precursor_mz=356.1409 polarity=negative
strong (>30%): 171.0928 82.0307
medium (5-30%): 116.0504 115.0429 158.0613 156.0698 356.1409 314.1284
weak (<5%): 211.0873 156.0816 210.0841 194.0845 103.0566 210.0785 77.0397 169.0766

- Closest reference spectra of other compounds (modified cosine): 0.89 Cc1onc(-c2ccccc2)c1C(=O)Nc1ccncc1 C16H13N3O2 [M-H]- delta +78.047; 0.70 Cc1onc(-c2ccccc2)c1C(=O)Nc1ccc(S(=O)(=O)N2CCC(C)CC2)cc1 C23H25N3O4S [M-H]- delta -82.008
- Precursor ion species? [M-H]-
- Chemical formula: C22H19N3O2
- 2D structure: CCc1cc(NC(=O)c2c(-c3ccccc3)noc2C)c2ccccc2n1
- Instrument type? Bruker timsTOF Pro 2
- Energy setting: 40 eV
- Collision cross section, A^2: 190.4
